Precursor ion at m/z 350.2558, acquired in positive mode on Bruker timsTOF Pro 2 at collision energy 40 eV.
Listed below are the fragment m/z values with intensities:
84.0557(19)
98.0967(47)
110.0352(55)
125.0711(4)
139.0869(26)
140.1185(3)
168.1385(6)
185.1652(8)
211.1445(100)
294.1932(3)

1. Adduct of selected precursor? [M+H]+
2. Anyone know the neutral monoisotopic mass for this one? 349.2478
3. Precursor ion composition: C18H32N5O2+
4. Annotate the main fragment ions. 211.1445 C11H19N2O2+; 185.1652 C10H21N2O+; 168.1385 C10H18NO+; 139.0869 C7H11N2O+; 125.0711 C6H9N2O+; 110.0352 C4H4N3O+; 98.0967 C6H12N+; 84.0557 C3H6N3+
5. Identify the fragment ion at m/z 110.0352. C4H4N3O+
6. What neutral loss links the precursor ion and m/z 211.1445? C7H13N3
7. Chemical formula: C18H31N5O2
8. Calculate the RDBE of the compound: 6
9. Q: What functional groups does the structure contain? tertiary amine, urea, piperidine, pyrazole
10. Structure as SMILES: CC(C)(C)n1nccc1NC(=O)NC1CCN(CC2CCOC2)CC1
11. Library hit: 3-(1-tert-butyl-1H-pyrazol-5-yl)-1-{1-[(oxolan-3-yl)methyl]piperidin-4-yl}urea
